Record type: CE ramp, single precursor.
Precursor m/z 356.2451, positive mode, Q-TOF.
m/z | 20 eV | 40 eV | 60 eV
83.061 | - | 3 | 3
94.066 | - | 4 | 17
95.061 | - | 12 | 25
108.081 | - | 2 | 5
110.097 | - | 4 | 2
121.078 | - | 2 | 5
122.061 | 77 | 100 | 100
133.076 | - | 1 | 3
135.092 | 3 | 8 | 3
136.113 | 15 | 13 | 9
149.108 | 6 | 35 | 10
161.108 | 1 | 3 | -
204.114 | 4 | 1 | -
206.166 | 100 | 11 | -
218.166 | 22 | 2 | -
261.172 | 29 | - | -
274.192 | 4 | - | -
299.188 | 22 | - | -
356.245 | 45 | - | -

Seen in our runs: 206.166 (C12H20N3+) tops the low-energy scan, 122.061 (C7H8NO+) tops the high-energy scan.
{"adduct": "[M+H]+", "formula": "C20H29N5O", "smiles": "Cc1ccc(C(=O)NCC2CCCN(C3CC3)C2c2ccnn2C)n1C"}
